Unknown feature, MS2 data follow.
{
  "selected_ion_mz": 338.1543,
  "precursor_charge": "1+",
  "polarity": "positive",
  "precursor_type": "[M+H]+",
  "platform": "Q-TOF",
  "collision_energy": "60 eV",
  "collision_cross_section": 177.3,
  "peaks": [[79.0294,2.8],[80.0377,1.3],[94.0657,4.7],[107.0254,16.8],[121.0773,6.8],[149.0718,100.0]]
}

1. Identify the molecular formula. C16H23N3O3S
2. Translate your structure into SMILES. O=C(c1cn2c(n1)CCCC2)N1CCCC2(CCS(=O)(=O)C2)C1
3. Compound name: 7-{5H,6H,7H,8H-imidazo[1,2-a]pyridine-2-carbonyl}-2lambda6-thia-7-azaspiro[4.5]decane-2,2-dione
